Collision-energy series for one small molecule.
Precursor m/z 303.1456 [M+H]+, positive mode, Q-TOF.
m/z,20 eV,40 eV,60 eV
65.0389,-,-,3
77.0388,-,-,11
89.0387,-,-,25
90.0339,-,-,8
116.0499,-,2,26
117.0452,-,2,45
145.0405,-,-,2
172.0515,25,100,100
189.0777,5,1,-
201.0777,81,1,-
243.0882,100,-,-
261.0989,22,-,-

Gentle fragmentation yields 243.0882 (C12H11N4O2+) as the main ion, while stronger fragmentation makes 172.0515 (C9H6N3O+) the main ion.
FRAGMENTS	261.0989 C12H13N4O3+, 243.0882 C12H11N4O2+, 201.0777 C10H9N4O+, 172.0515 C9H6N3O+, 77.0388 C6H5+
FORMULA	C15H18N4O3
SMILES	CC(C)OC(=O)CCNC(=O)c1cnn(-c2ccccc2)n1
